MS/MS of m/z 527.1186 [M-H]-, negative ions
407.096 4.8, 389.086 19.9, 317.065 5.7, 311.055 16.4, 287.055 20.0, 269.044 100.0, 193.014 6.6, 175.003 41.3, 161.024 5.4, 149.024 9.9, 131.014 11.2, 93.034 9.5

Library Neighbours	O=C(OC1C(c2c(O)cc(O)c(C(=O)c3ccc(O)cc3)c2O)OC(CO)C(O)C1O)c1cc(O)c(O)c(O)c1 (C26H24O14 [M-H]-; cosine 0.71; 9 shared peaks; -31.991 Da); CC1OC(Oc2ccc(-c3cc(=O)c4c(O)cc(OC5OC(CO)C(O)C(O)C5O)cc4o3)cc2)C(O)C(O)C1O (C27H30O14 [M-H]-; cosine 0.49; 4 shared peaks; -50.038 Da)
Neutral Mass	528.1268
Formula	C26H24O12
Precursor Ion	C26H23O12-
Smiles	O=C(OC1C(c2c(O)cc(O)c(C(=O)c3ccc(O)cc3)c2O)OC(CO)C(O)C1O)c1ccc(O)cc1
Instrument	Orbitrap ID-X
Collision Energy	NCE 15/20/30/60 merged
